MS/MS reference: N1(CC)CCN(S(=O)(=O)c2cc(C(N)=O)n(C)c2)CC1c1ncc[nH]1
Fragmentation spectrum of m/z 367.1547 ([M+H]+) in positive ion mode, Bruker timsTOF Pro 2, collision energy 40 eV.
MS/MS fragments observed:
111.0920	100	C6H11N2+
97.0762	7	C5H9N2+
96.0688	6	C5H8N2+
83.0601	8	C4H7N2+
69.0446	12	C3H5N2+
